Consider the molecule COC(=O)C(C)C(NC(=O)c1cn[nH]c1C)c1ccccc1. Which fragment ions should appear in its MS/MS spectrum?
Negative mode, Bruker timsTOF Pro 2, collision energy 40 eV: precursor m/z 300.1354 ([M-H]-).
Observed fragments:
mz[80.0381]=5[C4H4N2-]  mz[81.0466]=100[C4H5N2-]  mz[106.0412]=35[C5H4N3-]  mz[108.0335]=40[C5H4N2O-]  mz[124.0511]=89[C5H6N3O-]  mz[212.0834]=3[C12H10N3O-]
